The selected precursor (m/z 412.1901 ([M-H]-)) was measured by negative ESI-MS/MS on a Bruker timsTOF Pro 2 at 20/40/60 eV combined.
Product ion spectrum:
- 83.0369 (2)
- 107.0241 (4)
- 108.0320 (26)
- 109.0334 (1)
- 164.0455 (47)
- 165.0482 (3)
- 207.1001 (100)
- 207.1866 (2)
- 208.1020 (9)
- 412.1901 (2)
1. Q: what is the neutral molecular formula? C20H24FN7O2
2. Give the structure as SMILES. c1cc(F)ccc1C1CCC(NC(=O)NC(c2nc(-c3nnc[nH]3)no2)C(C)C)C1
